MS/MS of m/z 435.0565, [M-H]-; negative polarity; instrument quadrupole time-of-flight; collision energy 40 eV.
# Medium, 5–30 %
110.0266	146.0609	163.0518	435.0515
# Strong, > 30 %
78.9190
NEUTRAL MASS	436.0634
PRECURSOR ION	C19H20BrN2O5-
FORMULA	C19H21BrN2O5
GROUPS	amide, methoxy, benzene ring, piperidine, furan, aryl bromide
SMILES	COc1cc(C(=O)NC2CCN(C(=O)c3ccoc3)CC2)cc(OC)c1Br
